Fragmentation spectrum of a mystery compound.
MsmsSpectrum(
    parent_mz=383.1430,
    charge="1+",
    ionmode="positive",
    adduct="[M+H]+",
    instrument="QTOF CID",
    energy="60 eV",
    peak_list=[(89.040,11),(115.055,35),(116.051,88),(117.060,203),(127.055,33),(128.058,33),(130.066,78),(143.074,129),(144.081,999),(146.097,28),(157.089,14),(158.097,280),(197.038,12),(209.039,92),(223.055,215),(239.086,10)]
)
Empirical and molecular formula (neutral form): C21H22N2O3S
Give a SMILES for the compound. CC1Cc2cc(S(N)(=O)=O)ccc2N1CCOc1cccc2ccccc12
